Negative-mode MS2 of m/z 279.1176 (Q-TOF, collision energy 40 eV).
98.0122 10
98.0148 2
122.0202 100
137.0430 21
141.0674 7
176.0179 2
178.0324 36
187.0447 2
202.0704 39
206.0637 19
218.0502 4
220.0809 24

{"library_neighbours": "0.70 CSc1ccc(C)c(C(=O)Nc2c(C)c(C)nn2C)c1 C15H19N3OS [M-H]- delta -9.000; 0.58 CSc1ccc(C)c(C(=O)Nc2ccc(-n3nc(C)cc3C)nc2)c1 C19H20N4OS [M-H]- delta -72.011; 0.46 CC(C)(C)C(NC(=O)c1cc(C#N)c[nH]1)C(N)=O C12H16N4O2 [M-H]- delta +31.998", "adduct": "[M-H]-", "candidate_formulas": "C12H14F2N6 (+0.3 ppm), C14H20N2O2S (+1.2 ppm), C11H21FN2O3S (-2.9 ppm), C19H17FO (-5.2 ppm); 25 CHNOPSFCl formulas within 10 ppm", "formula": "C14H20N2O2S", "fragments": "202.0704 C12H12NS-, 178.0324 C9H8NOS-, 122.0202 C7H6S-", "smiles": "CSc1ccc(C)c(C(=O)NC(C(N)=O)C(C)C)c1"}
